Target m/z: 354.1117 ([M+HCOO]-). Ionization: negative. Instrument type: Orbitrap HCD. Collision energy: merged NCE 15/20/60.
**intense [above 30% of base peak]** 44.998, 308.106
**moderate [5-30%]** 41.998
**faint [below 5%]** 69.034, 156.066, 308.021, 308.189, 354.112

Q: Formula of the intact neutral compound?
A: C16H20ClNO3
Q: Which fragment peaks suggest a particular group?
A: 41.998 = cyanate
Q: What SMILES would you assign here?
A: O=C(NCC1(O)CCOCC1)C1(c2ccc(Cl)cc2)CC1
